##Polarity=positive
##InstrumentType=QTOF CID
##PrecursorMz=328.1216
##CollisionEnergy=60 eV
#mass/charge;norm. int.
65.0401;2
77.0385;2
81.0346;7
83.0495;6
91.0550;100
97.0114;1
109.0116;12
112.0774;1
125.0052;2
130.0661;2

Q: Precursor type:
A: [M+H]+
Q: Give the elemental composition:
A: C15H21NO5S
Q: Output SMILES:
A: COCc1ccccc1S(=O)(=O)N1CCOCC12CCOC2
